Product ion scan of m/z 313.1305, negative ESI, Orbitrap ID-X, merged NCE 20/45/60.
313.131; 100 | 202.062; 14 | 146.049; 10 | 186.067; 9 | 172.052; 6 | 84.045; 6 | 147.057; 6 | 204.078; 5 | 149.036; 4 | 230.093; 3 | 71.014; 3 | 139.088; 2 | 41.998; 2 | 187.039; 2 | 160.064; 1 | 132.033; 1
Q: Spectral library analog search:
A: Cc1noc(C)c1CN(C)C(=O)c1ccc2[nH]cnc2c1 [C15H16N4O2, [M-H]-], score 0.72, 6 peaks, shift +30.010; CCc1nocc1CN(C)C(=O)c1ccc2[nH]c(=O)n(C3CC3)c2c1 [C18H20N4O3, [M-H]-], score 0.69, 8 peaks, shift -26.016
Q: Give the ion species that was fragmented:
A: [M-H]-
Q: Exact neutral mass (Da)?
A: 314.1379
Q: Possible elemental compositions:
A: C14H20F2N4S (+0.3 ppm), C16H18N4O3 (-0.4 ppm), C11H19ClN8O (+2.4 ppm); 21 CHNOPSFCl formulas within 5 ppm
Q: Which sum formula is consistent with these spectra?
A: C16H18N4O3
Q: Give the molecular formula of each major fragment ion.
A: 202.062 C10H8N3O2-, 186.067 C10H8N3O-, 146.049 C8H6N2O-
Q: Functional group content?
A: amide, benzene ring, imidazole
Q: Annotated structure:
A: CCc1nocc1CN(C)C(=O)c1ccc2[nH]c(=O)n(C)c2c1
Q: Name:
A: N-[(3-ethyl-1,2-oxazol-4-yl)methyl]-N,3-dimethyl-2-oxo-2,3-dihydro-1H-1,3-benzodiazole-5-carboxamide
